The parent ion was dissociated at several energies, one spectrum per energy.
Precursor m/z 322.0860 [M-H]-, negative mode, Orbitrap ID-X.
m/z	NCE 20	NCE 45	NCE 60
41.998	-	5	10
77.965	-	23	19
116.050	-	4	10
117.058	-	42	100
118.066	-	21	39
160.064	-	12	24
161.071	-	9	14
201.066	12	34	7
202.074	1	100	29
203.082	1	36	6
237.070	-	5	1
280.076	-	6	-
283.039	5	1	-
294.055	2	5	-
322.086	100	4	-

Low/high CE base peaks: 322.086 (C14H16N3O4S-) / 117.058 (C8H7N-).
{"fragments": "203.082 C11H11N2O2-, 202.074 C11H10N2O2-, 201.066 C11H9N2O2-, 161.071 C9H9N2O-, 160.064 C9H8N2O-, 118.066 C8H8N-, 117.058 C8H7N-, 77.965 NO2S-", "formula": "C14H17N3O4S", "smiles": "O=C1CC(c2ccc(NS(=O)(=O)N3CCC3)cc2)CC(=O)N1"}
